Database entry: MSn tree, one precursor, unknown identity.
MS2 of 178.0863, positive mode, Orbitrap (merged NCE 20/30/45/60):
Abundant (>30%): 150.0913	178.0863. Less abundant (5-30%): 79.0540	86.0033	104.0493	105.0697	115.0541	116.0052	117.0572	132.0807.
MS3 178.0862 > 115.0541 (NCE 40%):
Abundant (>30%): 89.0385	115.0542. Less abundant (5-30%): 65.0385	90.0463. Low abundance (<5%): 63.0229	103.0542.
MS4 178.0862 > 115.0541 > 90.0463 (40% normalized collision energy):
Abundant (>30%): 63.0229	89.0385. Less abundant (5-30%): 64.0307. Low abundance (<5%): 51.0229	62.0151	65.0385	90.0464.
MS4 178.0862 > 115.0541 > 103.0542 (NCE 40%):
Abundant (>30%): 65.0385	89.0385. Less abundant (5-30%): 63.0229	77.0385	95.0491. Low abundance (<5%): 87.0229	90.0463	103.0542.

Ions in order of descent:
C10H12NO2+ -(CH5NO2)-> C9H7+ -(C2H)-> C7H6+
C10H12NO2+ -(CH5NO2)-> C9H7+ -(C)-> C8H7+
{"adduct": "[M+H]+", "formula": "C10H11NO2", "smiles": "O=C(O)c1ccc2c(n1)CCCC2"}
